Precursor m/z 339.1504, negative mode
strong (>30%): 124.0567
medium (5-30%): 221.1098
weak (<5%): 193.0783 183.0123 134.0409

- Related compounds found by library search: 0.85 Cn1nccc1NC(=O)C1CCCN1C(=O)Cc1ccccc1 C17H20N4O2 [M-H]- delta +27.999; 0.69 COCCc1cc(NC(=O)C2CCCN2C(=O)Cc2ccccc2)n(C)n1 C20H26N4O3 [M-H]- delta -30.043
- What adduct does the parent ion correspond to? [M-H]-
- Provide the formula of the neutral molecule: C20H21FN2O2
- Determine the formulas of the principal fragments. 221.1098 C12H14FN2O-; 124.0567 C7H7FN-
- SMILES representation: Cc1ccc(F)cc1NC(=O)C1CCCN1C(=O)Cc1ccccc1
- Instrument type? Orbitrap ID-X
- CE: NCE 60%
